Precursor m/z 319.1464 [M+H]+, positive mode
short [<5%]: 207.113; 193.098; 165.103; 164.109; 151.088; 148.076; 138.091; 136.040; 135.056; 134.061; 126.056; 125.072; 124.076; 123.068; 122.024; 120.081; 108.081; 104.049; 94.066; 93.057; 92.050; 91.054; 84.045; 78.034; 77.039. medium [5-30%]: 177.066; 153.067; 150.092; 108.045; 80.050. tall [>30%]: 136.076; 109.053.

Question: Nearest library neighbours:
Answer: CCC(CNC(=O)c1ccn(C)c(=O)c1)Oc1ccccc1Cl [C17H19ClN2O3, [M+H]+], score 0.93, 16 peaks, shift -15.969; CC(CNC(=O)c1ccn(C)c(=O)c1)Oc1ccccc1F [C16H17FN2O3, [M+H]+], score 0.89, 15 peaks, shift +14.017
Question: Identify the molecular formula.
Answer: C17H19FN2O3
Question: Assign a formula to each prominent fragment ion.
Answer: 177.066 C9H9N2O2+, 109.053 C6H7NO+, 108.045 C6H6NO+, 80.050 C5H6N+, 78.034 C5H4N+
Question: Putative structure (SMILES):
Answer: C(C)C(CNC(=O)c1ccn(C)c(=O)c1)Oc1ccccc1F
Question: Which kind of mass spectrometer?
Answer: Bruker timsTOF Pro 2
Question: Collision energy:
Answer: 60 eV
Question: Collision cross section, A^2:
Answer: 176.8
